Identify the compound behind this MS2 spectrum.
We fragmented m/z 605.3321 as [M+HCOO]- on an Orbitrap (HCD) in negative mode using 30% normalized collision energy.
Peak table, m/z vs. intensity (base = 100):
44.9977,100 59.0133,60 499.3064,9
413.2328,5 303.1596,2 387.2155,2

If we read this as [M+HCOO]-, the neutral should be 605.3321 - 44.9982 = 560.3339 Da.
My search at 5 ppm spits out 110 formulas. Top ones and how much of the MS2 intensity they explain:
C29H40N10O2 +0.6 ppm, 100%
C33H49FO4S +0.6 ppm, 100%
C26H41FN10O3 -1.5 ppm, 100%
C32H48O8 -1.8 ppm, 100%
Fragment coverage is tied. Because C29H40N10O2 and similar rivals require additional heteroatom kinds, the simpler C32H48O8 is chosen (-1.8 ppm; RDBE 9).
Major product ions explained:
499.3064 C30H43O6-, loss of C3H6O4
413.2328 C25H33O5-, loss of C8H16O5
59.0133 C2H3O2-, loss of C31H46O8; acetate or sugar cross-ring ion
44.9977 CHO2-, loss of C32H48O8
The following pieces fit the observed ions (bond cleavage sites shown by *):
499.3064 *C(C)(C)C=CC(=O)C(C)(O)C1C(O)CC2(C)C3CC=C4C(CC(O)C(O)C4(C)C)C3(C)C(=O)CC12C
59.0133 *OC(C)=O
Identify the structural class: Lipids and lipid-like molecules > Steroids and steroid derivatives
What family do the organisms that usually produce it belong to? Elaeocarpaceae
Pretty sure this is CUCURBITACIN Q1, C32H48O8, SMILES CC(=O)OC(C)(C)C=CC(=O)C(C)(O)C1C(O)CC2(C)C3CC=C4C(CC(O)C(O)C4(C)C)C3(C)C(=O)CC12C.
